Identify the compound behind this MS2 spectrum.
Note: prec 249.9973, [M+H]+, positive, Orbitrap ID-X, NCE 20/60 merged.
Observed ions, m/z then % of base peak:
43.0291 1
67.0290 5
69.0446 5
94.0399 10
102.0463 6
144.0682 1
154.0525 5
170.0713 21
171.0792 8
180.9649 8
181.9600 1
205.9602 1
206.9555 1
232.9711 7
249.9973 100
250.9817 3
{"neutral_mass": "248.9902", "precursor_ion": "C10H9BrN3+", "fragments": "232.9711 C10H6BrN2+, 171.0792 C10H9N3+, 170.0713 C10H8N3+, 154.0525 C10H6N2+, 94.0399 C4H4N3+", "formula": "C10H8BrN3", "rdbe": "8", "smiles": "Nc1nccc(-c2ccc(Br)cc2)n1"}
